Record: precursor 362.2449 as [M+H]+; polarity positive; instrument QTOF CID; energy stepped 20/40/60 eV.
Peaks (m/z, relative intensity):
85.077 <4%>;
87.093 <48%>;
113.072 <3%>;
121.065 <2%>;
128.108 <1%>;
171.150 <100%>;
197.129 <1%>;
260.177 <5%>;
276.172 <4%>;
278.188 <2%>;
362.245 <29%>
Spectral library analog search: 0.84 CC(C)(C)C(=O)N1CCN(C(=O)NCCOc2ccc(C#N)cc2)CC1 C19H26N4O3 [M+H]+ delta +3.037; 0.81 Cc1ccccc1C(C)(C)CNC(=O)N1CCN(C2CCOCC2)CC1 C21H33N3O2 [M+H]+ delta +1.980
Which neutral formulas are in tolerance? C20H31N3O3 (+3.0 ppm), C15H29F2N7O (-7.0 ppm), C13H28FN9O2 (+7.3 ppm); 20 CHNOPSFCl formulas within 10 ppm
State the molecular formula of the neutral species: C20H31N3O3
Note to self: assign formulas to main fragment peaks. 276.172 C15H22N3O2+, 260.177 C15H22N3O+, 171.150 C9H19N2O+, 113.072 C5H9N2O+, 87.093 C4H11N2+, 85.077 C4H9N2+
Can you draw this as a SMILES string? C(C)(C)(C)C(=O)N1CCN(C(=O)NCCCc2cccc(OC)c2)CC1
